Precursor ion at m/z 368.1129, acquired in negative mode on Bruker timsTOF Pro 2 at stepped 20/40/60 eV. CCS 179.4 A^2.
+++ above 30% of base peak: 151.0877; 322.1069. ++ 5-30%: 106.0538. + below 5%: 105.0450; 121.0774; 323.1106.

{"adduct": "[M+HCOO]-", "neutral_mass": "323.1149", "candidate_formulas": "C14H18ClN5O2 (-0.6 ppm), C11H19ClFN5O3 (-4.2 ppm), C12H17N7O2S (-5.4 ppm), C11H21F4NO3S (-9.7 ppm); 51 CHNOPSFCl formulas within 10 ppm", "formula": "C14H18ClN5O2", "fragments": "322.1069 C14H17ClN5O2-, 151.0877 C8H11N2O-, 106.0538 C6H6N2-", "groups": "amide, pyrazole, aryl chloride", "smiles": "Cn1cc(Cl)c(CNC(=O)C2CCCOC2c2cn[nH]c2)n1"}
